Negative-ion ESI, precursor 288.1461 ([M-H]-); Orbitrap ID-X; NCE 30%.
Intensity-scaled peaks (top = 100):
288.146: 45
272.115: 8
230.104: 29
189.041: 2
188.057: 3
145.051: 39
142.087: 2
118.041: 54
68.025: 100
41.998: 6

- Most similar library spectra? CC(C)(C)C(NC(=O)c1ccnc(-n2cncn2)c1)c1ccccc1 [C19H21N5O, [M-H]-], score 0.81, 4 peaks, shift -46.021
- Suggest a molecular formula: C14H19N5O2
- What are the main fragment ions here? 272.115 C13H14N5O2-, 230.104 C11H12N5O-, 188.057 C8H6N5O-, 145.051 C7H5N4-, 68.025 C2H2N3-, 41.998 CNO-
- What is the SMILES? CC(C)(O)C(C)(C)NC(=O)c1ccc(-n2cncn2)nc1
